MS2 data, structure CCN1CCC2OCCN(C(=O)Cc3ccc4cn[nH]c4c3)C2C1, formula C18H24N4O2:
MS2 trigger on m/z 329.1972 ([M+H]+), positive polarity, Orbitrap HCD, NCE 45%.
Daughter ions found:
+++ > 30 %: 202.098 [C11H12N3O+]; 171.149 [C9H19N2O+]; 131.060 [C8H7N2+]; 110.096 [C7H12N+]
++ 5–30 %: 329.198 [C18H25N4O2+]; 159.055 [C9H7N2O+]; 128.107 [C7H14NO+]; 114.091 [C6H12NO+]; 112.112 [C7H14N+]; 108.081 [C7H10N+]; 100.076 [C5H10NO+]; 98.096 [C6H12N+]; 84.081 [C5H10N+]; 82.065 [C5H8N+]; 74.060 [C3H8NO+]; 58.065 [C3H8N+]
+ ≤ 5 %: 170.142 [C9H18N2O+]; 126.091 [C7H12NO+]; 112.076 [C6H10NO+]; 44.049 [C2H6N+]
